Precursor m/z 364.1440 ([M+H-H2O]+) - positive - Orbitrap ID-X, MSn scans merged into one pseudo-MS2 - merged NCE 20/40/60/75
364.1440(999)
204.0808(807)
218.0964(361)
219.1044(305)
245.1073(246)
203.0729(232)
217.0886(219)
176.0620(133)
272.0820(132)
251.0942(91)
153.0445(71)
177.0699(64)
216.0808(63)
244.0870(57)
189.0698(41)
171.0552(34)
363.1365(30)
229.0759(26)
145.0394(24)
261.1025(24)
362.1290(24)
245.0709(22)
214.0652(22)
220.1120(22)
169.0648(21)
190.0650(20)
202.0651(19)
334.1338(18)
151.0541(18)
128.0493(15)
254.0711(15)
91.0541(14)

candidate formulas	C24H19N3O2 (-1.2 ppm), C13H27ClF3N3O2S (+2.2 ppm), C11H18F3N9O3 (-3.1 ppm), C21H20FN3O3 (-4.1 ppm); 48 CHNOPSFCl formulas within 5 ppm
formula	C24H19N3O2
fragments	245.1073 C17H13N2+; 219.1044 C16H13N+; 218.0964 C16H12N+; 204.0808 C15H10N+; 203.0729 C15H9N+
rdbe	17
smiles	Cc1ccc(-c2cc(C(=O)Nc3ccccc3C(N)=O)c3ccccc3n2)cc1
